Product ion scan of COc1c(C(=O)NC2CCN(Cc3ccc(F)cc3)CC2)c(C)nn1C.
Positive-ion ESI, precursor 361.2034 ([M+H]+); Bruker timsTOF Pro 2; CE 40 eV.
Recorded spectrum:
	361.205 ... 27 = C19H26FN4O2+
	223.160 ... 20
	222.123 ... 89 = C11H16N3O2+
	221.109 ... 53 = C12H14FN2O+
	208.109 ... 56 = C10H14N3O2+
	152.087 ... 40 = C9H11FN+
	139.050 ... 135 = C6H7N2O2+
	138.067 ... 221
	125.072 ... 28
	113.107 ... 56 = C6H13N2+
	109.045 ... 1000 = C7H6F+
	98.097 ... 82 = C6H12N+
	96.081 ... 324 = C6H10N+
	83.030 ... 39
	82.065 ... 35 = C5H8N+
	70.066 ... 90 = C4H8N+
